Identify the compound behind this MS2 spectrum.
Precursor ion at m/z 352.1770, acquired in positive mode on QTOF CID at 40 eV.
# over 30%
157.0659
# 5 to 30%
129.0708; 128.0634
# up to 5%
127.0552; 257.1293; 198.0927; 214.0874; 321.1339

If [M+H]+ is correct, the neutral compound is 352.1770 - 1.0073 = 351.1697 Da.
Elemental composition C19H21N5O2 (+0.6 ppm, RDBE 12), picked from 40 formulas within 10 ppm.
My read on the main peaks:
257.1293 C15H17N2O2+, loss of C4H5N3
157.0659 C11H9O+, loss of C8H13N5O
129.0708 C10H9+, loss of C9H13N5O2
128.0634 C10H8+, loss of C9H14N5O2
127.0552 C10H7+, loss of C9H15N5O2
Fragment-to-structure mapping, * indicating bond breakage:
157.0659 *C(=O)c1ccc2c(c1)CCC=C2
129.0708 *c1ccc2c(c1)CCC=C2
128.0634 *c1ccc2c(c1)CCC=C2
127.0552 *c1ccc2c(c1)CCC=C2
Structure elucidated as CNC(=O)C1Cn2c(C)nnc2CN1C(=O)c1ccc2c(c1)CCC=C2; its formula is C19H21N5O2.
Note: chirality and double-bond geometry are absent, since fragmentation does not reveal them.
